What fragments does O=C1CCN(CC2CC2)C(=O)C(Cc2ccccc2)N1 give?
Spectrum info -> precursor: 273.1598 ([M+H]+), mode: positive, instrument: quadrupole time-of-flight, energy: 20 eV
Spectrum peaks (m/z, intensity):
[84.0812,17] (C5H10N+)|[120.0814,24] (C8H10N+)|[126.0918,30] (C7H12NO+)|[131.0498,7] (C9H7O+)|[132.0815,6] (C9H10N+)|[154.0868,5] (C8H12NO2+)|[154.1102,6] (C8H14N2O+)|[162.0921,24] (C10H12NO+)|[182.1056,73] (C9H14N2O2+)|[190.0862,3] (C11H12NO2+)|[203.1181,7] (C12H15N2O+)|[219.1136,7] (C12H15N2O2+)|[245.1657,5] (C15H21N2O+)|[273.1605,100] (C16H21N2O2+)
